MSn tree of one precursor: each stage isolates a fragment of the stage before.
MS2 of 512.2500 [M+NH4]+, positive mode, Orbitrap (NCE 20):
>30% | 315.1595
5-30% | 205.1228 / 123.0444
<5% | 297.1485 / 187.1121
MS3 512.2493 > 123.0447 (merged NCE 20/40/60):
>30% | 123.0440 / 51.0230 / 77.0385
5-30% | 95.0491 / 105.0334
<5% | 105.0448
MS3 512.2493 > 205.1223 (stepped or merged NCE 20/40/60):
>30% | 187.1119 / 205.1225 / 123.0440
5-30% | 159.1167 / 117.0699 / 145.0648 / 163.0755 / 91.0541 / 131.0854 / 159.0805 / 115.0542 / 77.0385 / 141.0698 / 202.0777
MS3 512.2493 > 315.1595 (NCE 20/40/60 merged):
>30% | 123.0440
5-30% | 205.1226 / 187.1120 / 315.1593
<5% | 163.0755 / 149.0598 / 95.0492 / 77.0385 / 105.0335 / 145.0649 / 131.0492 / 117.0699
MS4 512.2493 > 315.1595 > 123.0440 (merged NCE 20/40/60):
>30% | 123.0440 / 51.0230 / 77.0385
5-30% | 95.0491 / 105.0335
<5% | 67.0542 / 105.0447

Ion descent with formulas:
C25H38NO10+ -(C18H31NO8)-> C7H7O2+
C25H38NO10+ -(C12H21NO8)-> C13H17O2+
C25H38NO10+ -(C6H15NO6)-> C19H23O4+ -(C12H16O2)-> C7H7O2+
{"formula": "C25H34O10", "np_class": "Shikimates and Phenylpropanoids; Diarylheptanoids; Linear diarylheptanoids", "smiles": "OCC1OC(OC(CCCCc2ccc(O)c(O)c2)CCc2ccc(O)c(O)c2)C(O)C(O)C1O", "name": "Rubranoside A"}
